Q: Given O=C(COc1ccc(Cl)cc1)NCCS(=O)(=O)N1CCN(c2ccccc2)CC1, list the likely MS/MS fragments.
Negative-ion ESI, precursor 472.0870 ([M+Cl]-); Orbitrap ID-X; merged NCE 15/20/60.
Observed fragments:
#mass,intensity %
126.011,39
184.016,80
248.974,40
472.086,100
